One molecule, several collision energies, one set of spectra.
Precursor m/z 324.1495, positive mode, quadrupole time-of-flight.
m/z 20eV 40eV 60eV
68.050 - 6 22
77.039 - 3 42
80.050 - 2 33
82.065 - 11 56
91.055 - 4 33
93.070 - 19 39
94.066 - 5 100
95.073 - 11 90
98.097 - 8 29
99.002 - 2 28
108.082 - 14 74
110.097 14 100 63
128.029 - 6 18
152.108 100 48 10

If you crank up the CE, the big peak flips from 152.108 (C9H14NO+) to 94.066 (C6H8N+).
{"adduct": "[M+H]+", "fragments": "152.108 C9H14NO+, 128.029 C4H6N3S+, 110.097 C7H12N+, 108.082 C7H10N+, 99.002 C3H3N2S+, 98.097 C6H12N+, 95.073 C6H9N+, 94.066 C6H8N+", "formula": "C14H21N5O2S", "smiles": "Cc1nnc(SC(C)c2ncc(C(C)(C)C)o2)n1CC(N)=O"}
